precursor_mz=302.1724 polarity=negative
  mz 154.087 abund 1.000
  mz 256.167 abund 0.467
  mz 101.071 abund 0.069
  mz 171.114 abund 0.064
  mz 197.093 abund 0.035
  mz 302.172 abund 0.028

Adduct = [M+HCOO]-
Neutral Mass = 257.1739
Candidate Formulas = C12H23N3O3 (+1.0 ppm), C10H20FN7 (-8.7 ppm), C12H23F4N (-9.6 ppm)
Formula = C12H23N3O3
Fragments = 256.167 C12H22N3O3-, 197.093 C9H13N2O3-, 171.114 C8H15N2O2-, 154.087 C8H12NO2-, 101.071 C4H9N2O-
Groups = amide, urea
Name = 3-(oxan-4-yl)-3-{[(propan-2-yl)carbamoyl]amino}propanamide
Smiles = CC(C)NC(=O)NC(CC(N)=O)C1CCOCC1
Instrument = Bruker timsTOF Pro 2
Collision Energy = 20 eV
Ccs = 172.4
